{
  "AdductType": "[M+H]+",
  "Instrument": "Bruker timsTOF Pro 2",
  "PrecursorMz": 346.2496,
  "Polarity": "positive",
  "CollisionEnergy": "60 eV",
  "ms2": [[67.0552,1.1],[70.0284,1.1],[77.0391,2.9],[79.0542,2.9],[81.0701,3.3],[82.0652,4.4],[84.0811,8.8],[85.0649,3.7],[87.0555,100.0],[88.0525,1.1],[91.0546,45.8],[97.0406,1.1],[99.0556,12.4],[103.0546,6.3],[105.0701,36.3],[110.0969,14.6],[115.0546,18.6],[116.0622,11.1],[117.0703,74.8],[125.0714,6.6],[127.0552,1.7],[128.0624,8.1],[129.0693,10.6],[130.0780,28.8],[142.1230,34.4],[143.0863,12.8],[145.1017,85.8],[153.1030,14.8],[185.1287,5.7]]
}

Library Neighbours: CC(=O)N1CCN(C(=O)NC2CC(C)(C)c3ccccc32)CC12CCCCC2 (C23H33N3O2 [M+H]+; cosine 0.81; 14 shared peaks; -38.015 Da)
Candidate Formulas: C20H31N3O2 (+2.0 ppm), C18H36NO3P (-2.8 ppm), C10H29F2N9O2 (+3.2 ppm), C19H36ClNO2 (-3.3 ppm), C15H29F2N7 (-8.5 ppm); 15 CHNOPSFCl formulas within 10 ppm
Formula: C20H31N3O2
Fragments: 145.1017 C11H13+; 117.0703 C9H9+; 105.0701 C8H9+; 91.0546 C7H7+; 87.0555 C3H7N2O+
Diagnostic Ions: 91.0546 = benzyl/tropylium
Rdbe: 7
Smiles: COC1CCN(CCNC(=O)NC2CCCCc3ccccc32)CC1
